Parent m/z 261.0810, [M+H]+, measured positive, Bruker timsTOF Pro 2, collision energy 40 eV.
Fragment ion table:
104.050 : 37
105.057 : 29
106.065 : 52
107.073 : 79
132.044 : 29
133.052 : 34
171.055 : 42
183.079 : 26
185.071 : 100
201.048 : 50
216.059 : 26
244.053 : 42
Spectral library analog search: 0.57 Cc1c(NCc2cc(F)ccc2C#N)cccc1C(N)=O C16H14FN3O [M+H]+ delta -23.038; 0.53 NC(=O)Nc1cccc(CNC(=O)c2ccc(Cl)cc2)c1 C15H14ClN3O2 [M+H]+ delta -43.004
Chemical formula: C12H12N4OS
Formula, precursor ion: C12H13N4OS+
Calc. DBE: 9
What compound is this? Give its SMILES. Cc1cc(Sc2ncccn2)ccc1NC(N)=O
